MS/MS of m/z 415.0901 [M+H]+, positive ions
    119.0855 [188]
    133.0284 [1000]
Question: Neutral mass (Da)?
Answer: 414.0827
Question: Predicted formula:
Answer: C21H13F3N2O4
Question: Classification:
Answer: Organoheterocyclic compounds > Benzofurans > Benzofuranones
Question: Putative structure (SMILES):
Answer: O=C1OC(OC(=O)c2cccnc2Nc2cccc(C(F)(F)F)c2)c2ccccc21
Question: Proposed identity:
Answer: Talniflumate
Question: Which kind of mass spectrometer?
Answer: Orbitrap ID-X
Question: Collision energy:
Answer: NCE 30%
